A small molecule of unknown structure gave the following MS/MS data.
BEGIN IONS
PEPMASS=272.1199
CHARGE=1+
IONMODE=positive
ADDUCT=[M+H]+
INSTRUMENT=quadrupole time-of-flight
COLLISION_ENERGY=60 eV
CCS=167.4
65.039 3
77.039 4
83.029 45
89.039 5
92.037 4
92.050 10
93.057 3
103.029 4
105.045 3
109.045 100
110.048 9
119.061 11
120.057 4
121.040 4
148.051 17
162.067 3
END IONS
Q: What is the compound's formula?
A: C15H14FN3O
Q: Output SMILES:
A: c1cc(CNC(=O)c2cncnc2C2CC2)ccc1F
Q: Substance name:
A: 4-cyclopropyl-N-[(4-fluorophenyl)methyl]pyrimidine-5-carboxamide
